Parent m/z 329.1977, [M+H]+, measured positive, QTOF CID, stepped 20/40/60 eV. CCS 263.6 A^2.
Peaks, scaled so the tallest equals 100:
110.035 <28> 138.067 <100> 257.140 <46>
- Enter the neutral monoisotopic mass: 328.1899
- How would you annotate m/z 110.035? C4H4N3O+
- Which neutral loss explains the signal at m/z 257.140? C4H8O
- Best-fit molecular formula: C18H24N4O2
- Count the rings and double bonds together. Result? 9
- Substructure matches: amide; benzene ring; morpholine
- Give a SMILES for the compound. CCn1nc(C)c(C(=O)N2CC(c3ccccc3)OCC2(C)C)n1
